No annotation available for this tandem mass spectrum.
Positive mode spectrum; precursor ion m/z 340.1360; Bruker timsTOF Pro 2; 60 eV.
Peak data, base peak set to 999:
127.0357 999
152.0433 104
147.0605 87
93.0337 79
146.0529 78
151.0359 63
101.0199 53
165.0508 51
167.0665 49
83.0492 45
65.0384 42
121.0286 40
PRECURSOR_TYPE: [M+H]+
Chemical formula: C17H19F2NO4
Propose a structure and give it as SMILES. O=C(C1=CC(O)C(O)C(O)C1)N1CC(Cc2ccc(F)c(F)c2)C1
